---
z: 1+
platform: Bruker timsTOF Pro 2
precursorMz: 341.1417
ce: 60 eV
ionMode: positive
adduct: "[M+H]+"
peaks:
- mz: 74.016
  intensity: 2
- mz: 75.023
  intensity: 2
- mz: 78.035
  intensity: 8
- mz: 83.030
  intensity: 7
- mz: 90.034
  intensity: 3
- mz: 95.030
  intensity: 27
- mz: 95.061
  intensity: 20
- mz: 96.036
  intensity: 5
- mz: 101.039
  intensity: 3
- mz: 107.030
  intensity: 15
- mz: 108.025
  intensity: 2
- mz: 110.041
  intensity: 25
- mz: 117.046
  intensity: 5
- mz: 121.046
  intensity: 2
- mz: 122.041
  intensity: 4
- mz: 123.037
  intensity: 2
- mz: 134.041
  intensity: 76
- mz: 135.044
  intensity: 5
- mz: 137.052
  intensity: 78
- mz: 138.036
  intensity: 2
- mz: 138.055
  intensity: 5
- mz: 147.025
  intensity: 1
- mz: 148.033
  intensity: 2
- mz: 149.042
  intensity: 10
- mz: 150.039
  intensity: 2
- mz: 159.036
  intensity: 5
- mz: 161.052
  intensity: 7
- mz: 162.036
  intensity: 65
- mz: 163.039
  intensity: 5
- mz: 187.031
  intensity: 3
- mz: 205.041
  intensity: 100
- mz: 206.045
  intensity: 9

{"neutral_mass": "340.1336", "precursor_ion": "C18H18FN4O2+", "fragments": "205.041 C10H6FN2O2+; 187.031 C10H4FN2O+; 162.036 C9H5FNO+; 161.052 C9H6FN2+; 159.036 C9H4FN2+; 95.030 C6H4F+", "formula": "C18H17FN4O2", "rdbe": "12", "groups": "amide, benzene ring, pyridine, pyrazole, aryl fluoride", "smiles": "CC(C)n1[nH]c(-c2ccc(F)cc2)c(C(=O)Nc2ccccn2)c1=O", "name": "5-(4-fluorophenyl)-3-oxo-2-(propan-2-yl)-N-(pyridin-2-yl)-2,3-dihydro-1H-pyrazole-4-carboxamide"}
